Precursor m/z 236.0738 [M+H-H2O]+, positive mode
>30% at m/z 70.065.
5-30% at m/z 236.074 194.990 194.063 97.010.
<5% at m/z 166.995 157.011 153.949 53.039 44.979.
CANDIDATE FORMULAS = C12H15NO3S (-0.7 ppm), C13H8FN5 (+2.8 ppm), C12H13ClFN3 (-4.4 ppm); 8 CHNOPSFCl formulas within 5 ppm
FORMULA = C12H15NO3S
SMILES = O=C(O)CC1CCCN1C(=O)Cc1ccsc1
INSTRUMENT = Orbitrap ID-X, MSn scans merged into one pseudo-MS2
COLLISION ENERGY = stepped or merged NCE 20/30/40/60
